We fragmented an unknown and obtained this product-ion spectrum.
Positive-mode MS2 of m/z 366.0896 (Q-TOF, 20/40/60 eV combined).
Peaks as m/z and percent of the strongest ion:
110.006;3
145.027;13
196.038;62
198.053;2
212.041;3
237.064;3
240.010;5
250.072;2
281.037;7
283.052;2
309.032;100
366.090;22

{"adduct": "[M+H]+", "formula": "C17H14F3N3OS", "smiles": "Cc1nn(-c2cccc(C(F)(F)F)c2)c2sc(C(=O)NC3CC3)cc12"}
